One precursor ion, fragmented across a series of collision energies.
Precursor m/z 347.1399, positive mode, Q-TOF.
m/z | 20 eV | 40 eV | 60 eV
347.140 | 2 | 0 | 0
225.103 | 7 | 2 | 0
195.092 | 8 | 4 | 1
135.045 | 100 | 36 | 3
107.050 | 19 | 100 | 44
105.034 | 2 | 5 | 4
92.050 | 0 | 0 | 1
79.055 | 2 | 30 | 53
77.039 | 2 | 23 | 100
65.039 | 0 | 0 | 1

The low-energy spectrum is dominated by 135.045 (C8H7O2+), the high-energy spectrum by 77.039 (C6H5+).
adduct	[M+H]+
fragments	135.045 C8H7O2+; 107.050 C7H7O+; 79.055 C6H7+; 77.039 C6H5+
formula	C21H18N2O3
smiles	C1CC1c1occc1C(=O)Nc1ccccc1NC(=O)c1ccccc1
